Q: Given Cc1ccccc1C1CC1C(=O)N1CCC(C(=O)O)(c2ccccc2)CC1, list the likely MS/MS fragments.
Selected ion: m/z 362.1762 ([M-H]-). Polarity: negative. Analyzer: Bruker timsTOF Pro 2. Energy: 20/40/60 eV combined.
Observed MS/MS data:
<129.0705, 0.16> = C10H9-
<131.0865, 0.06> = C10H11-
<157.0654, 0.50> = C11H9O-
<158.0965, 0.03> = C11H12N-
<159.0812, 0.03> = C11H11O-
<160.1129, 0.41> = C11H14N-
<174.0928, 0.04> = C11H12NO-
<188.1078, 0.16> = C12H14NO-
<200.1086, 0.02> = C13H14NO-
<290.1923, 0.02> = C21H24N-
<316.1722, 0.03> = C22H22NO-
<318.1860, 1.00> = C22H24NO-
Collision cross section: 211.2
